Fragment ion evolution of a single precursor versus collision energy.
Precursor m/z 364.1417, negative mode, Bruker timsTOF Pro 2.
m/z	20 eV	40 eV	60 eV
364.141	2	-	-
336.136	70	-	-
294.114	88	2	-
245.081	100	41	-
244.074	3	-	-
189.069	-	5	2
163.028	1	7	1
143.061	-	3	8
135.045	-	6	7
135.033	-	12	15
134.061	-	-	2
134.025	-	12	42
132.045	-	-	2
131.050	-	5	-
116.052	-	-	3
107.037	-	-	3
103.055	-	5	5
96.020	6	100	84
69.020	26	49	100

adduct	[M-H]-
formula	C19H19N5O3
smiles	O=C(NCc1ccc2c(c1)OCCO2)C(Cc1ccccc1)n1cnnn1
